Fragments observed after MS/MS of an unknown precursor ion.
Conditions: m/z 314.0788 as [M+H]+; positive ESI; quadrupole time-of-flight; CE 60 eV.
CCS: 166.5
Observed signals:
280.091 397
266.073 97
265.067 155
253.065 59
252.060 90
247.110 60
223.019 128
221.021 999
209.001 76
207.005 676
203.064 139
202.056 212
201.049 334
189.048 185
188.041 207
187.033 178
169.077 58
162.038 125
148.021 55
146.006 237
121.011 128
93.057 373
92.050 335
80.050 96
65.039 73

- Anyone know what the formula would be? C16H15N3S2
- Structural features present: thioether; pyridine; thiophene; pyrimidine
- What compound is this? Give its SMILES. Cc1nc(SCc2ccccn2)c2c3c(sc2n1)CCC3
